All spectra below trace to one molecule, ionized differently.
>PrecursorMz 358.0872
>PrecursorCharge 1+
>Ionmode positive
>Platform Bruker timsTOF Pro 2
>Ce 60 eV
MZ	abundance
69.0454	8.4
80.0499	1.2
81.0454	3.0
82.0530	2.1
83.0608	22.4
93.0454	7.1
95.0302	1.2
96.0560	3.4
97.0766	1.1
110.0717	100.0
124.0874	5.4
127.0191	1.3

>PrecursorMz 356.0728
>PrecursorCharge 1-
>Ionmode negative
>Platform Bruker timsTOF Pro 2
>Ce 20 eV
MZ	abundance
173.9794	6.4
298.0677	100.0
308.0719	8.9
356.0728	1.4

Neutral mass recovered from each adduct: 357.0799 from 358.0872 as [M+H]+; 357.0801 from 356.0728 as [M-H]-.
{"formula": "C14H16FN3O5S", "fragments": "from the [M+H]+ precursor, 124.0874 C6H10N3+; 110.0717 C5H8N3+; 96.0560 C4H6N3+; 83.0608 C4H7N2+; 69.0454 C3H5N2+", "smiles": "CCN(c1cnn(C)c1)S(=O)(=O)c1ccc(OCC(=O)O)c(F)c1", "name": "2-{4-[ethyl(1-methyl-1H-pyrazol-4-yl)sulfamoyl]-2-fluorophenoxy}acetic acid"}
